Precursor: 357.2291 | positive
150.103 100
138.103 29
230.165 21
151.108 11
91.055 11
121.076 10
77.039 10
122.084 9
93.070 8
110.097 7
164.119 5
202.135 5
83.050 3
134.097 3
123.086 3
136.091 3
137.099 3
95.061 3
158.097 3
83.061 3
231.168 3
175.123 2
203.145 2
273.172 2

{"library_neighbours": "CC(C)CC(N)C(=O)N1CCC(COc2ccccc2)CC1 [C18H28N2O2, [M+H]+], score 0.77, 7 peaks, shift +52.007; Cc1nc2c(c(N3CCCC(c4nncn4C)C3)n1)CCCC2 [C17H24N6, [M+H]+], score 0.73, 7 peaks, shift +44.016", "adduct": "[M+H]+", "neutral_mass": "356.2212", "formula": "C20H28N4O2", "rdbe": "9", "smiles": "CCc1nc(C)cc(N2CCC3(NC(=O)C4C5COCC54)CCCC23)n1", "instrument": "Bruker timsTOF Pro 2", "collision_energy": "60 eV", "ccs": "196.8"}
